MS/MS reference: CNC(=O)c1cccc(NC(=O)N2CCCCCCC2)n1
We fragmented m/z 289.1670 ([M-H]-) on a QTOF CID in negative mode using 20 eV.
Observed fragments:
119.0252 (15)(C6H3N2O-) 176.0466 (100)(C8H6N3O2-) 232.1460 (23)(C13H18N3O-) 289.1675 (53)(C15H21N4O2-)
Collision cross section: 175.5
